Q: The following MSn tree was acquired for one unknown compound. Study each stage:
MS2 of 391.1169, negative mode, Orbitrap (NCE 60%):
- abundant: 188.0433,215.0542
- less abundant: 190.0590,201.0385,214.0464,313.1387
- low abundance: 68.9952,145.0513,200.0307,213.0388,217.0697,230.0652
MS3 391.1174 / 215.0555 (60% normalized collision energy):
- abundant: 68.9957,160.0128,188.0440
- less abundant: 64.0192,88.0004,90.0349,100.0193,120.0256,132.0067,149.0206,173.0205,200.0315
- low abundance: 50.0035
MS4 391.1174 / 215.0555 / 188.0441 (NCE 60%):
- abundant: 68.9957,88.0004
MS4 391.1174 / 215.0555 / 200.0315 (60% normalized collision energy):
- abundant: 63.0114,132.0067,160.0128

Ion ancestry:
C14H18F3N6O2S-, minus C6H12N2O2S gives C8H6F3N4-, minus CHN gives C7H5F3N3-
C14H18F3N6O2S-, minus C6H12N2O2S gives C8H6F3N4-, minus CH3 gives C7H3F3N4-
{"adduct": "[M-H]-", "formula": "C14H19F3N6O2S", "smiles": "Cc1c(NCC2CCCN2S(C)(=O)=O)nn2c(C(F)(F)F)nnc2c1C"}
